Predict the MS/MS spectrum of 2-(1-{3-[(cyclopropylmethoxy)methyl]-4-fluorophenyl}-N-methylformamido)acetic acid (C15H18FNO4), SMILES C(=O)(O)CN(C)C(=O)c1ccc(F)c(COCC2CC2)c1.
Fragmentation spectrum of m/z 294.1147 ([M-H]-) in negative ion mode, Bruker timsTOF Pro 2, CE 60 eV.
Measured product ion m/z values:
> 30 %	121.045; 107.031; 101.040; 87.025; 69.035
5–30 %	163.043; 160.039; 158.060; 142.029; 134.042; 124.032; 121.050; 114.037; 109.045
≤ 5 %	134.045; 131.054; 130.042; 114.035; 95.030; 71.051
